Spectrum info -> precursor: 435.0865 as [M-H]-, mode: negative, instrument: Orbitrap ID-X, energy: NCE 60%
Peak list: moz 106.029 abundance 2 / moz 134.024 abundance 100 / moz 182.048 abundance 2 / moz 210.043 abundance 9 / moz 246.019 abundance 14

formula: C22H17ClN4O4
name: 2-CHLORO-N-(4-{[5-(4-METHOXYPHENYL)-1,3,4-OXADIAZOL-2-YL]METHOXY}PHENYL)PYRIDINE-3-CARBOXAMIDE
smiles: COc1ccc(-c2nnc(COc3ccc(NC(=O)c4cccnc4Cl)cc3)o2)cc1
